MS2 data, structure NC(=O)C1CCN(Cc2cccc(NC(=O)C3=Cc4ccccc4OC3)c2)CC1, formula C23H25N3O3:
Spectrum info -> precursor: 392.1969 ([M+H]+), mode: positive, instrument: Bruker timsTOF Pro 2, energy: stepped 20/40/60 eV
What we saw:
{"productMz": [392.1973, 375.1704, 264.1021, 236.1074, 132.0447, 158.0606, 159.0446, 131.0496], "relInt": [100, 51, 33, 27, 23, 18, 16, 14], "annotation": ["C23H26N3O3+", "C23H23N2O3+", "C17H14NO2+", "C16H14NO+", "C8H6NO+", "C10H8NO+", "C10H7O2+", "C9H7O+"]}
CCS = 204.8
